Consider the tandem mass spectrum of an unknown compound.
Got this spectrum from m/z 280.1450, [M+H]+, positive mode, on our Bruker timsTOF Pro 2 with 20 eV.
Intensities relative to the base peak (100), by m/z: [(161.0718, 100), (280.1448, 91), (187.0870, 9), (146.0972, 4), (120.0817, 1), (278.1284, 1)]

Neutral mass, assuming [M+H]+: 280.1450 - 1.0073 = 279.1377 Da.
Elemental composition C17H17N3O (+2.0 ppm, RDBE 11), picked from 15 formulas within 10 ppm.
Fragment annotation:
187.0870 C11H11N2O+, loss of C6H7N
161.0718 C9H9N2O+, loss of C8H9N
146.0972 C10H12N+, loss of C7H6N2O
Fragmentation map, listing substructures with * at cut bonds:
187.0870 *CCN(CC*)c1nccc2occc12
146.0972 *CCN(CC*)c1ccccc1
This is 1-{furo[3,2-c]pyridin-4-yl}-4-phenylpiperazine (C17H17N3O): c1ccc(N2CCN(c3nccc4occc34)CC2)cc1
